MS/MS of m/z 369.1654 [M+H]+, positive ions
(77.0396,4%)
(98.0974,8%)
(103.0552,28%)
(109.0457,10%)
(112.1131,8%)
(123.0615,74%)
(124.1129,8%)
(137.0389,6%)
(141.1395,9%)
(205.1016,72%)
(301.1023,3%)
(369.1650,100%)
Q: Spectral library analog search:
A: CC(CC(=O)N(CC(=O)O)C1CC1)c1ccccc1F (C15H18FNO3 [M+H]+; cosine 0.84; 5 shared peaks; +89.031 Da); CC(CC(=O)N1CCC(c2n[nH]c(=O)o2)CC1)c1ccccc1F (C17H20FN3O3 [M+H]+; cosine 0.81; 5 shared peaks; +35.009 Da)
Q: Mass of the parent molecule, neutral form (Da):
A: 368.1570
Q: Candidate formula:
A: C18H25FN2O3S
Q: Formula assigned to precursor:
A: C18H26FN2O3S+
Q: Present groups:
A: amide; sulfonamide; benzene ring; aryl fluoride
Q: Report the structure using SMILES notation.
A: CC(CC(=O)N1CC(S(=O)(=O)NC2CCCC2)C1)c1ccccc1F
Q: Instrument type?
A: Bruker timsTOF Pro 2
Q: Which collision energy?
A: stepped 20/40/60 eV
Q: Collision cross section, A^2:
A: 189.7
